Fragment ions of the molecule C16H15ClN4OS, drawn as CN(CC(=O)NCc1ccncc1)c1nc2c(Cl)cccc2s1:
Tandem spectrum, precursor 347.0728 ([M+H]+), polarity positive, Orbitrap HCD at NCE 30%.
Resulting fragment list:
149.0708(12%) [C8H9N2O+] 211.0091(100%) [C9H8ClN2S+] 239.0042(29%) [C10H8ClN2OS+] 347.0725(2%) [C16H16ClN4OS+]
